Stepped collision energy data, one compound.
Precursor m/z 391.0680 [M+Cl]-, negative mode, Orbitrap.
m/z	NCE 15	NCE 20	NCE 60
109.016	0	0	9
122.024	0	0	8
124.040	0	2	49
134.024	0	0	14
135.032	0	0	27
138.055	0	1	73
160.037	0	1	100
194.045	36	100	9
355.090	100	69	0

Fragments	355.090 C16H14F3N2O4-, 194.045 C9H8NO4-
Formula	C16H15F3N2O4
Smiles	COc1cn(CC(=O)Nc2cccc(C(F)(F)F)c2)c(CO)cc1=O
